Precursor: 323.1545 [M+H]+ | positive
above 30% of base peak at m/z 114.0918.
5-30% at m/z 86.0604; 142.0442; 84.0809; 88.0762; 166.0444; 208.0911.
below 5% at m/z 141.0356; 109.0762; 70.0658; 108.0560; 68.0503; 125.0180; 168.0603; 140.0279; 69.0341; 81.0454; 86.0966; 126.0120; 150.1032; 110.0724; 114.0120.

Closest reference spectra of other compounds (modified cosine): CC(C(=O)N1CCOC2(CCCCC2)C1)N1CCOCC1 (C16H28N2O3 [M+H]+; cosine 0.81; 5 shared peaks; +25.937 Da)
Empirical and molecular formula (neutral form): C15H22N4O2S
Can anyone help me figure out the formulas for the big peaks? 142.0442 C5H8N3S+, 114.0918 C6H12NO+, 88.0762 C4H10NO+, 86.0604 C4H8NO+, 84.0809 C5H10N+
Precursor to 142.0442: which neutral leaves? C10H15NO2
Which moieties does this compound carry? amide; thioether; morpholine
Any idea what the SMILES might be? CC(Sc1nnc(C2CC2)n1C1CC1)C(=O)N1CCOCC1
Record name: 2-[(4,5-dicyclopropyl-4H-1,2,4-triazol-3-yl)sulfanyl]-1-(morpholin-4-yl)propan-1-one
MS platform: Bruker timsTOF Pro 2
Collision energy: 60 eV
Collision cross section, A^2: 175.5
